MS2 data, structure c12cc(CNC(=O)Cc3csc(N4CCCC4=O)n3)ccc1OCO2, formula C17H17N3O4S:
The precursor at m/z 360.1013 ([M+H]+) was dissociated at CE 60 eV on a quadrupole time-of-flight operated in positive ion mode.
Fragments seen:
mz,intensity
77.0389,34
79.0545,11
105.0338,14
135.0445,100
CCS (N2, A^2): 188.7
